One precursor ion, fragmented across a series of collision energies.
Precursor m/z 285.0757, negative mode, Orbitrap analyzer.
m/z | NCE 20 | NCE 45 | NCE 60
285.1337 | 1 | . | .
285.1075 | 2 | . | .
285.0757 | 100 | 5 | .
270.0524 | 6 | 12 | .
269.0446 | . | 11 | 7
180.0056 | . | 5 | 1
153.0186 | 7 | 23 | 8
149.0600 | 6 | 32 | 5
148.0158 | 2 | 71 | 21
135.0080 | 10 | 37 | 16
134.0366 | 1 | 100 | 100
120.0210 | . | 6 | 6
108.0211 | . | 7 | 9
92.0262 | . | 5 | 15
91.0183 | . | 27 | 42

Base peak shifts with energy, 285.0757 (C16H13O5-) first, then 134.0366 (C8H6O2-) at the top of the ramp.
{"adduct": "[M-H]-", "formula": "C16H14O5", "class": "Linear 1,3-diarylpropanoids", "smiles": "c1c(C=CC(=O)c2ccc(O)cc2O)ccc(O)c1OC", "name": "Homobutein"}
